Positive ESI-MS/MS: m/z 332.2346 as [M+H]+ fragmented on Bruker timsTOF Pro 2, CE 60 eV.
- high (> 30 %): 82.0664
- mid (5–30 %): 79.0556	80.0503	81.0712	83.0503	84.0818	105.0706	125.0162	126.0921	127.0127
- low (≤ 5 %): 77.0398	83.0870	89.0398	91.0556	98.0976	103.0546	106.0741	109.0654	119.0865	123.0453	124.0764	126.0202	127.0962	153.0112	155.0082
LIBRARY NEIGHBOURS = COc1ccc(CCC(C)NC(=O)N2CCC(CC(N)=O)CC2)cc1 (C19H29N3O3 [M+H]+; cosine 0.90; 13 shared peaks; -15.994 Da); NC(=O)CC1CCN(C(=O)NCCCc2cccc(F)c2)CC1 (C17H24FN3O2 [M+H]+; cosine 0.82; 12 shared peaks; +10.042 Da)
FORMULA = C19H29N3O2
FRAGMENTS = 126.0921 C7H12NO+, 82.0664 C5H8N+, 81.0712 C6H9+
GROUPS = amide; urea; benzene ring; piperidine
SMILES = Cc1ccc(C(C)(C)CNC(=O)N2CCC(CC(N)=O)CC2)cc1
